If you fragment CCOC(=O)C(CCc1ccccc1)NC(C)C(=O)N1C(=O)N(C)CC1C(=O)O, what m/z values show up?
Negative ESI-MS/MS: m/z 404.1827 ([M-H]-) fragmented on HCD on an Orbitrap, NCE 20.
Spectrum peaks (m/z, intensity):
big peaks (over 30%): 143.0456 [C5H7N2O3-] / 360.1910 [C19H26N3O4-] / 404.1813 [C20H26N3O6-]
mid-size peaks (5 to 30%): 99.0559 [C4H7N2O-] / 153.0662 [C7H9N2O2-] / 155.0822 [C7H11N2O2-] / 257.1284 [C15H17N2O2-] / 314.1499 [C17H20N3O3-] / 317.1491 [C17H21N2O4-]
small peaks (up to 5%): 74.0243 [C2H4NO2-] / 168.0770 [C7H10N3O2-] / 258.1241 [C14H16N3O2-] / 271.1074 [C15H15N2O3-] / 278.1383
